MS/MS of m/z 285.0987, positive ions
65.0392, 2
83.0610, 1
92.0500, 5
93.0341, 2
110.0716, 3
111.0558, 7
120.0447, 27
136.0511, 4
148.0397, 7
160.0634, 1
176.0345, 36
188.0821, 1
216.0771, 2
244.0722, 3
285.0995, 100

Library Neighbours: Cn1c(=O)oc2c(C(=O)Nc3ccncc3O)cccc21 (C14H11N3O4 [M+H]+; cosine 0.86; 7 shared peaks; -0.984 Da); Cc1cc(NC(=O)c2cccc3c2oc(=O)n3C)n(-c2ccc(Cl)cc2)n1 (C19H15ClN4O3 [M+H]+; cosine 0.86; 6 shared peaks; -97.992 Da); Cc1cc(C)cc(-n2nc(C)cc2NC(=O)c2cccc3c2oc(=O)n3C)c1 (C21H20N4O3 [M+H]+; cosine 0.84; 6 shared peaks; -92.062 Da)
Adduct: [M+H]+
Neutral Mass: 284.0909
Candidate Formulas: C14H12N4O3 (+1.7 ppm), C12H14F2N4S (+2.5 ppm), C13H17ClN2O3 (-4.7 ppm), C8H14F2N4O5 (-6.3 ppm); 31 CHNOPSFCl formulas within 10 ppm
Formula: C14H12N4O3
Fragments: 176.0345 C9H6NO3+, 148.0397 C8H6NO2+, 120.0447 C7H6NO+
Smiles: Cc1ncc(NC(=O)c2cccc3c2oc(=O)n3C)cn1
Instrument: Bruker timsTOF Pro 2
Collision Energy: stepped 20/40/60 eV
Ccs: 167.7
